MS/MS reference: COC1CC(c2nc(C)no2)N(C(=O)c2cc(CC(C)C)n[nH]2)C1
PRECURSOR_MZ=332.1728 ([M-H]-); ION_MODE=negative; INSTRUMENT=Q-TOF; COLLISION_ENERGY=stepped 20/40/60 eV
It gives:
123.093:73
137.072:36
166.098:21
188.120:40
216.115:78
248.141:36
300.147:19
332.173:100
CCS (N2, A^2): 189.4
